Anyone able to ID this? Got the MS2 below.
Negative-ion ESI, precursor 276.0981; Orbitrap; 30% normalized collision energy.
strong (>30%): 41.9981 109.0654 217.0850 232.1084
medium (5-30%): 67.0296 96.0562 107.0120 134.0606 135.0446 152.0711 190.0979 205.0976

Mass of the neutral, [M-H]- basis: 276.0981 + 1.0073 = 277.1054 Da
Filtering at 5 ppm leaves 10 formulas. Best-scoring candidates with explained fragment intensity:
C8H16ClN7O2 -0.1 ppm, 75%
C11H17F2N3OS -2.4 ppm, 51%
C13H18ClF2NO +3.2 ppm, 40%
C13H15N3O4 -3.2 ppm, 100%
C12H18F2NO2P +3.8 ppm, 48%
C13H15N3O4 is favoured by the fragmentation data (-3.2 ppm; RDBE 8).
Fragment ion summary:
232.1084 C12H14N3O2-, loss of carbon dioxide (CO2)
217.0850 C11H11N3O2-, loss of C2H3O2
190.0979 C10H12N3O-, loss of C3H2O3
152.0711 C8H10NO2-, loss of C5H4N2O2
109.0654 C7H9O-, loss of C6H5N3O3
96.0562 C4H6N3-, loss of C9H8O4
41.9981 CNO-, loss of C12H14N2O3; cyanate
Fragment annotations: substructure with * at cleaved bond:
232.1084 *Cn1cc(NC(=O)c2c(C)oc(C)c2C)cn1
217.0850 *n1cc(NC(=O)c2c(C)oc(C)c2C)cn1
152.0711 *NC(=O)c1c(C)oc(C)c1C
109.0654 *c1c(C)oc(C)c1C
Answer: 2-[4-(2,4,5-trimethylfuran-3-amido)-1H-pyrazol-1-yl]acetic acid; C13H15N3O4; Cc1oc(C)c(C(=O)Nc2cnn(CC(=O)O)c2)c1C
